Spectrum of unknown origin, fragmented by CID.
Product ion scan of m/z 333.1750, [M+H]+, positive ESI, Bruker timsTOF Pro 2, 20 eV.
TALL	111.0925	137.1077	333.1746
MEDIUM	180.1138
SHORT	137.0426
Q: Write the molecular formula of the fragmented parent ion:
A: C17H25N4OS+
Q: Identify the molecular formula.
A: C17H24N4OS
Q: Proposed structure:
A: CSc1ccc(CNC(=O)NC(C)c2c(C)nn(C)c2C)cc1
